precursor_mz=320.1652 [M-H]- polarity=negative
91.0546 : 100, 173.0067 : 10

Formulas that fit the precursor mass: C13H27N3O4S (+0.8 ppm), C21H23NO2 (-1.3 ppm), C14H20FN7O (+3.5 ppm); 14 CHNOPSFCl formulas within 5 ppm. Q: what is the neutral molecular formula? C21H23NO2. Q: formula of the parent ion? C21H22NO2-. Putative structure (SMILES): C1(N2C(=O)c3ccccc3C2(O)Cc2ccccc2)CCCCC1. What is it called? 3-benzyl-2-cyclohexyl-3-hydroxyisoindol-1-one. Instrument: Orbitrap ID-X. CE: NCE 30%.
